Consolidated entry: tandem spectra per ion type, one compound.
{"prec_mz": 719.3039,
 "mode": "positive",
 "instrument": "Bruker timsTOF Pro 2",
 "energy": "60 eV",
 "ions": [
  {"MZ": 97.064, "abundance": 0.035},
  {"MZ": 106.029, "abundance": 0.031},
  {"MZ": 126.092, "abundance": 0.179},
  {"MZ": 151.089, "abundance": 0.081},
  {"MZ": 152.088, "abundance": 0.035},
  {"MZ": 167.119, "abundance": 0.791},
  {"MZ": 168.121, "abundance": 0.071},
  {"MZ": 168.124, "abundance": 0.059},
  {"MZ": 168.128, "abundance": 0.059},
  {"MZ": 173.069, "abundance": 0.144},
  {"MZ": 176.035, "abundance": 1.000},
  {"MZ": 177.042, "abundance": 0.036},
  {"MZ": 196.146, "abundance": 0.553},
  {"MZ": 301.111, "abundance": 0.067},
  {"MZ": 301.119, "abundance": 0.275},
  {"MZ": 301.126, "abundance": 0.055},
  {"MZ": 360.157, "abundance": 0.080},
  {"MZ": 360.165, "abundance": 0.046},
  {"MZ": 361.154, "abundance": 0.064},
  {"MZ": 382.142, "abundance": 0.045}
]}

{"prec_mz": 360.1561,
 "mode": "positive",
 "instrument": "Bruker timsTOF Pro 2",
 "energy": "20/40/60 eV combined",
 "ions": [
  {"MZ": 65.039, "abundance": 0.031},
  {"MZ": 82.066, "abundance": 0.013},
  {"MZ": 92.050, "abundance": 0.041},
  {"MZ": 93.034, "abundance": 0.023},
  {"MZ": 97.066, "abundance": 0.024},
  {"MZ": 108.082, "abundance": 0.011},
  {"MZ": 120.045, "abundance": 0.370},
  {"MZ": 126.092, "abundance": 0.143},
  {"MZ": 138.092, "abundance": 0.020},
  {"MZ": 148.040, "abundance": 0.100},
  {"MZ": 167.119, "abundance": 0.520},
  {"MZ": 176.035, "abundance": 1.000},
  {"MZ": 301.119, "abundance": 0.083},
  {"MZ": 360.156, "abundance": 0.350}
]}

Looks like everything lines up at 359.1483 from 719.3039 as [2M+H]+, 359.1488 from 360.1561 as [M+H]+ neutral.
MolecularFormula: C18H21N3O5. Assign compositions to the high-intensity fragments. from the [2M+H]+ precursor, 301.119 C16H17N2O4+, 176.035 C9H6NO3+, 167.119 C9H15N2O+, 126.092 C7H12NO+, 97.064 C6H9O+. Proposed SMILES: CNC(=O)C12CCOCC1CN(C(=O)c1cccc3c1oc(=O)n3C)C2.
